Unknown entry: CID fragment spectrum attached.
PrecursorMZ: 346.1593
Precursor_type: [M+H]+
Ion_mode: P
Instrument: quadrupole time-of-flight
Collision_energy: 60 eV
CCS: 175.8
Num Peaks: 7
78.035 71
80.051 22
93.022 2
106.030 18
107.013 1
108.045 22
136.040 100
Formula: C18H23N3O2S
Groups: amide; methoxy; pyridine; piperidine; thiazole
Smiles: COc1ncccc1C(=O)N1CCC(c2nc(C(C)C)cs2)CC1
